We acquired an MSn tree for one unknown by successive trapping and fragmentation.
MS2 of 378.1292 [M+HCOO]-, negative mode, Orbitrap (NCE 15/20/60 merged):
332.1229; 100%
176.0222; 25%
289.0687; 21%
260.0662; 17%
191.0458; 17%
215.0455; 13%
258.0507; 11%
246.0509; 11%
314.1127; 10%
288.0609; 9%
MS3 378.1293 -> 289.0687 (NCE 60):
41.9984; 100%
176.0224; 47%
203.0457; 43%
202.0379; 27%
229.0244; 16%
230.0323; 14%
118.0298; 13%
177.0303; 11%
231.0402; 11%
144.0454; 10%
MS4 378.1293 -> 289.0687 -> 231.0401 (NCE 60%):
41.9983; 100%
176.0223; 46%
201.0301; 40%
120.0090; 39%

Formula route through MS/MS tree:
C17H20N3O7- -(C4H9O2)-> C13H11N3O5- -(C2H4NO)-> C11H7N2O4-
{"formula": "C16H19N3O5", "smiles": "COC1=Cc2c(nc3n(c2=O)C(C)C(=O)NC3(O)C(C)C)OC=C1"}
